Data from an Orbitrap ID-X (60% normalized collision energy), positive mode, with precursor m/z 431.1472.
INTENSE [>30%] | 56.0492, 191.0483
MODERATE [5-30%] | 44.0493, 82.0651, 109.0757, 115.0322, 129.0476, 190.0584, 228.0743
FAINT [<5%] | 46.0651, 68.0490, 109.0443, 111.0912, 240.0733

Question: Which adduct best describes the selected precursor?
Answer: [M+H]+
Question: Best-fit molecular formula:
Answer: C17H21F3N6O2S
Question: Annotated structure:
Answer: CCn1cc(S(=O)(=O)N2CC3CN(c4nccc(C(F)(F)F)n4)CC3C2)nc1C
